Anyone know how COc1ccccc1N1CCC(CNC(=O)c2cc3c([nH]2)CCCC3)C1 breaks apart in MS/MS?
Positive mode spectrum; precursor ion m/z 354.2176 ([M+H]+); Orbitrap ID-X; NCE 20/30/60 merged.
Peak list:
```
x=354.218 y=235
x=233.129 y=547
x=207.149 y=635
x=190.123 y=203
x=162.091 y=70
x=148.075 y=999
x=136.075 y=141
x=120.081 y=62
```
